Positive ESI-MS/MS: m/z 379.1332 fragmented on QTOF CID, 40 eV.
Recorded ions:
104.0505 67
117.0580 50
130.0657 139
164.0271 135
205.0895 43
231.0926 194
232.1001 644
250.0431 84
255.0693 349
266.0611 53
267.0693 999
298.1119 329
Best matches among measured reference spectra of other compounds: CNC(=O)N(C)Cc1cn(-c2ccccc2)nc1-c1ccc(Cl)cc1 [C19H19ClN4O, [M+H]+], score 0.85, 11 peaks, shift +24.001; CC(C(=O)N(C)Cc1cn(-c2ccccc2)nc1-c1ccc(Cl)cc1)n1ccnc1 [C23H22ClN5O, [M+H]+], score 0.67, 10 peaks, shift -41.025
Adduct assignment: [M+H]+
Which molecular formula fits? C21H19ClN4O
Peak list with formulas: 298.1119 C17H17ClN3+; 267.0693 C16H12ClN2+; 255.0693 C15H12ClN2+; 250.0431 C16H9ClN+; 232.1001 C16H12N2+
Which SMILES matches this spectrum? C#CCNC(=O)N(C)Cc1cn(-c2ccccc2)nc1-c1ccc(Cl)cc1
